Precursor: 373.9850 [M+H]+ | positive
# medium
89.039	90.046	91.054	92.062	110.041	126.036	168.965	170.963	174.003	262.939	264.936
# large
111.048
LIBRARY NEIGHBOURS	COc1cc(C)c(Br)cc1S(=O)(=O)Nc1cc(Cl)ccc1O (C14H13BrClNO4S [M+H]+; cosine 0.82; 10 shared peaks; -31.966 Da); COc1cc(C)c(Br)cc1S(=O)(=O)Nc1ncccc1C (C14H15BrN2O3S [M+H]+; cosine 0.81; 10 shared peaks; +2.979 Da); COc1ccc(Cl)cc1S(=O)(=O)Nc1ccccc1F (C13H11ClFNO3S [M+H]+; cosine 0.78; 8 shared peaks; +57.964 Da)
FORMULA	C14H13BrFNO3S
FRAGMENTS	262.939 C8H8BrO3S+, 174.003 C6H5FNO2S+, 110.041 C6H5FN+, 91.054 C7H7+, 90.046 C7H6+
SMILES	c1(Br)cc(S(=O)(=O)Nc2ccc(F)cc2)c(OC)cc1C
INSTRUMENT	Bruker timsTOF Pro 2
COLLISION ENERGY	20/40/60 eV combined
CCS	169.3
